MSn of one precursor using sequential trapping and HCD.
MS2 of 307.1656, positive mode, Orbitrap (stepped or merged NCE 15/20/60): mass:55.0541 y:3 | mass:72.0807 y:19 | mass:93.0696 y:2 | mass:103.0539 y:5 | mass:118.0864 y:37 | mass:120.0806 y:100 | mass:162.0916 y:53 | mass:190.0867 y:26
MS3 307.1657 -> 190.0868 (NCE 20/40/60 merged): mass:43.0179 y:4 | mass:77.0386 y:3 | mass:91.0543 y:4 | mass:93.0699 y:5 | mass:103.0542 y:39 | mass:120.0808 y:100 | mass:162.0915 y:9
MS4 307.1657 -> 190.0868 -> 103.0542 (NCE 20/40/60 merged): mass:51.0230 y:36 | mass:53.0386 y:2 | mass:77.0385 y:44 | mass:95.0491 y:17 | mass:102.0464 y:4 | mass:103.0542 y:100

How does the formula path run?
C16H23N2O4+ -(C5H11NO2)-> C11H12NO2+ -(C3H5NO2)-> C8H7+
1. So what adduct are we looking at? [M+H]+
2. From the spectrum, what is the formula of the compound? C16H22N2O4
3. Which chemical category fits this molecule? Carboxylic acids and derivatives / Amino acids, peptides, and analogues
4. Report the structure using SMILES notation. CC(=O)NC(Cc1ccccc1)C(=O)NC(C(=O)O)C(C)C
5. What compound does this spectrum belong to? acetyl-phenylalanylvaline
